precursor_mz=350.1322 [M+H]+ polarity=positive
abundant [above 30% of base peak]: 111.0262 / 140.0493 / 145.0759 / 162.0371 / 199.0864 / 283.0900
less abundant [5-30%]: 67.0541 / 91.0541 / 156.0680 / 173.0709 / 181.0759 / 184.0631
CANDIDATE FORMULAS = C14H18F3N3O4 (0.0 ppm), C20H19N3OS (+0.1 ppm), C12H15N9O4 (+0.6 ppm), C12H23N5O3S2 (+2.0 ppm); 37 CHNOPSFCl formulas within 5 ppm
FORMULA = C20H19N3OS
SMILES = Cn1ccc2cc(NC(=O)CC(c3ccsc3)n3cccc3)ccc21
INSTRUMENT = Orbitrap ID-X, MSn scans merged into one pseudo-MS2
COLLISION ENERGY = merged NCE 15/20/40/60
